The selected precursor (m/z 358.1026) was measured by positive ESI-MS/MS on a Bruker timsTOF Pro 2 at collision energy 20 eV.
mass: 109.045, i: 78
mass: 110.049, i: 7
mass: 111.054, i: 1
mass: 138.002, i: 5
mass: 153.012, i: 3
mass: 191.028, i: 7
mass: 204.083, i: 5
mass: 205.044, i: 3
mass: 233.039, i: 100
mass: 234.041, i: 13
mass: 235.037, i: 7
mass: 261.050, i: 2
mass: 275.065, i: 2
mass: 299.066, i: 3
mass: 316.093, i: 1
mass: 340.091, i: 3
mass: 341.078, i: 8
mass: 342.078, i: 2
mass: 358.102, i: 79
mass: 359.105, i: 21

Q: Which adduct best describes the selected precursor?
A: [M+H]+
Q: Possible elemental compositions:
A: C18H16FN3O2S (+1.7 ppm), C10H15N9O4S (-4.1 ppm), C23H16FNS (-9.6 ppm); 102 CHNOPSFCl formulas within 10 ppm
Q: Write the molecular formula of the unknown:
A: C18H16FN3O2S
Q: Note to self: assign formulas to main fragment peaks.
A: 341.078 C18H14FN2O2S+; 340.091 C18H15FN3OS+; 233.039 C11H9N2O2S+; 109.045 C7H6F+
Q: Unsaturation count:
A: 12
Q: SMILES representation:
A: Cc1cc(CSc2ncccc2C(=O)NCc2ccc(F)cc2)no1
